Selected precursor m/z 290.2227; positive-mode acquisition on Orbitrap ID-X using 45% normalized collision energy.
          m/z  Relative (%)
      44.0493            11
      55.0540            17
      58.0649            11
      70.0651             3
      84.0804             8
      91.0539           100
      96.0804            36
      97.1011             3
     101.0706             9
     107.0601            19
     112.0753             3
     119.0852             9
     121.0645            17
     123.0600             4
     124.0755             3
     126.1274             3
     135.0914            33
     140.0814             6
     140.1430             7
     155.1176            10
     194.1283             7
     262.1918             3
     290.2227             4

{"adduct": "[M+H]+", "candidate_formulas": "C17H27N3O (0.0 ppm), C14H28FN3O2 (-3.9 ppm)", "formula": "C17H27N3O", "fragments": "135.0914 C8H11N2+; 107.0601 C6H7N2+; 96.0804 C6H10N+; 91.0539 C7H7+; 55.0540 C4H7+", "groups": "amide, secondary amine, tertiary amine, benzene ring, piperidine", "smiles": "CCC(NC1CCN(CC(=O)NC)CC1)c1ccccc1"}
